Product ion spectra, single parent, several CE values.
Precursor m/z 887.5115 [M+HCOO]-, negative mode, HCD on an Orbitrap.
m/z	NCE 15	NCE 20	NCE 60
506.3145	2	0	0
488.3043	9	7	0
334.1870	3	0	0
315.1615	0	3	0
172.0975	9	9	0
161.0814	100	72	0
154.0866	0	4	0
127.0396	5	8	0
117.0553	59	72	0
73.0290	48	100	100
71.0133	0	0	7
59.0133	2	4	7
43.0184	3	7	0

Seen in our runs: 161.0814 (C7H13O4-) tops the low-energy scan, 73.0290 (C3H5O2-) tops the high-energy scan.
{"fragments": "161.0814 C7H13O4-, 117.0553 C5H9O3-, 73.0290 C3H5O2-", "formula": "C43H74N2O14", "class": "Carbohydrates and carbohydrate conjugates", "smiles": "COC1C(O)CC(=O)OC(C)CC=CC=CC(OC2CCC(N(C)C)C(C)O2)C(C)CC(CC=O)C1OC1OC(C)C(OC2CC(C)(O)C(O)C(C)O2)C(N(C)C)C1O", "name": "Spiramycin", "main_genus": "Streptomyces"}
